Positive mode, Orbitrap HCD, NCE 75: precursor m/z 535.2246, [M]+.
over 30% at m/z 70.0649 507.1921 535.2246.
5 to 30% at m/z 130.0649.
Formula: C33H31N2O5+. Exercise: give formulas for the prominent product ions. 507.1921 C31H27N2O5+, 130.0649 C9H8N+, 70.0649 C4H8N+. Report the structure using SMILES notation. O=C(O)c1ccc(C(=O)O)c(C2=c3cc4c5c(c3Oc3c2cc2c6c3CCCN6CCC2)CCC[N+]=5CCC4)c1.
